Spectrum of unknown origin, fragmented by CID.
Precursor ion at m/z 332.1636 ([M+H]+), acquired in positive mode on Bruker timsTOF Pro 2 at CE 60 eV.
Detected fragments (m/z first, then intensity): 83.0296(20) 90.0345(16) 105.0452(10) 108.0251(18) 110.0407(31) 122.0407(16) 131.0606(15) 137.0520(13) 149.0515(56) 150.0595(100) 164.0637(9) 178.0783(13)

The [M+H]+ assignment implies a neutral mass of 332.1636 - 1.0073 = 331.1563 Da.
Within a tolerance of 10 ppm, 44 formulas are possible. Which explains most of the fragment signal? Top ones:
C12H19F2N7O2 -1.5 ppm, 100%
C15H18FN7O +1.9 ppm, 100%
C13H23FN5O2P -3.1 ppm, 100%
C10H21N9O2S +7.3 ppm, 87%
C12H22FN7OS -8.3 ppm, 100%
Coverage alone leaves C15H18FN7O and C12H19F2N7O2 tied. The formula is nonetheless C15H18FN7O (+1.9 ppm, RDBE 10).
So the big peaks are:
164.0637 C8H7FN3+, loss of C7H12N4O
122.0407 C7H5FN+, loss of C8H14N6O
110.0407 C6H5FN+, loss of C9H14N6O
108.0251 C6H3FN+, loss of C9H16N6O
105.0452 C6H5N2+, loss of C9H14FN5O
Rough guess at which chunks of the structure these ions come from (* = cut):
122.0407 *CNc1ccc(F)c(*)c1
110.0407 *Nc1ccc(F)c(*)c1
108.0251 *Nc1ccc(F)c(*)c1
This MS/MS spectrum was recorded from Cc1nnnn1-c1cc(NCc2noc(C(C)(C)C)n2)ccc1F, which has the formula C15H18FN7O.
Be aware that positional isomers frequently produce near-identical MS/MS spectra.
